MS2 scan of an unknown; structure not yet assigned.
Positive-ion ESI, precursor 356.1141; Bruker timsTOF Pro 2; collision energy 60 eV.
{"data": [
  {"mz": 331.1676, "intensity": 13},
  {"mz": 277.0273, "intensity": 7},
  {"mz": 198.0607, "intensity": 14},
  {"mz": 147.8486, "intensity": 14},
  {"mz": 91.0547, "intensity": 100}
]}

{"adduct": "[M+Na]+", "neutral_mass": "333.1244", "diagnostic_ions": "91.0547 = benzyl/tropylium", "formula": "C17H20ClN3O2", "rdbe": "9", "smiles": "COCCn1ccc(C(=O)N2CCCCc3c(Cl)cccc32)n1"}
